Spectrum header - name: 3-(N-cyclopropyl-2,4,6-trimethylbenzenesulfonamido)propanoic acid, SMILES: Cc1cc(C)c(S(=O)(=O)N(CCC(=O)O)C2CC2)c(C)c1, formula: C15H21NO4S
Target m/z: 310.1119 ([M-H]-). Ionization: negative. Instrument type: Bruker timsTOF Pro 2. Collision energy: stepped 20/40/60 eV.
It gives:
# major (over 30%)
238.091 [C12H16NO2S-]
# moderate (5 to 30%)
119.087 [C9H11-]; 183.049 [C9H11O2S-]
# minor (up to 5%)
63.963 [O2S-]; 64.971 [HO2S-]
